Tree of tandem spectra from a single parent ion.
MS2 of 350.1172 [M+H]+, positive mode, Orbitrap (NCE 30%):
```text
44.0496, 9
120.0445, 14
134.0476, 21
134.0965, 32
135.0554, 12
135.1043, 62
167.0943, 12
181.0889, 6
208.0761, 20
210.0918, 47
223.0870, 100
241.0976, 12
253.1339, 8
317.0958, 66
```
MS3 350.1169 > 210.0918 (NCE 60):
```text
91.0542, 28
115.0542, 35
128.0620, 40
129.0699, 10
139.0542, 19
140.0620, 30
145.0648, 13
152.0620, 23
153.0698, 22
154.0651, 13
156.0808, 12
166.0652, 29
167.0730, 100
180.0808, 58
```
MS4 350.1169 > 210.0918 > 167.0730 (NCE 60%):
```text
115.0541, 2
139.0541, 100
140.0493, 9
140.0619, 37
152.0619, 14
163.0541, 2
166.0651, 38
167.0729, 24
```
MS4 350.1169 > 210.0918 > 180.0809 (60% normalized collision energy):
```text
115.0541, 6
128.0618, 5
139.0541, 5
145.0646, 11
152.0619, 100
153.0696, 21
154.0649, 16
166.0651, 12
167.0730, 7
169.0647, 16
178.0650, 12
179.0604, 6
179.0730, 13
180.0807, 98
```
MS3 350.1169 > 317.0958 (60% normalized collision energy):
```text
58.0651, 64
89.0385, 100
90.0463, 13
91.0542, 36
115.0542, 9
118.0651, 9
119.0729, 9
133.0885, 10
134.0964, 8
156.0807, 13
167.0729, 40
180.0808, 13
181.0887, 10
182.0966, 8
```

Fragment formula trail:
C16H20N3O4S+ -(H3NO)-> C16H17N2O3S+
{"formula": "C16H19N3O4S", "smiles": "C(=CC(=O)NO)c1ccn(S(=O)(=O)c2ccc(CN(C)C)cc2)c1", "name": "Resminostat"}
